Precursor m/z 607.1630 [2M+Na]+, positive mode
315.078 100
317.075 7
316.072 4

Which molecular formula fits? C14H16N2O3S. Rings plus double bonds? 8. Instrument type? Bruker timsTOF Pro 2. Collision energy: 20 eV.
